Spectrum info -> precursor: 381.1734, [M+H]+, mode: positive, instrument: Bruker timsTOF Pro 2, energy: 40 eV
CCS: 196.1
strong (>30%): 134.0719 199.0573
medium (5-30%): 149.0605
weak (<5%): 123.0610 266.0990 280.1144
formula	C18H22F2N4O3
smiles	COCc1nc2n(n1)CC(NC(=O)c1cc(C)c(OC(F)F)c(C)c1)CC2
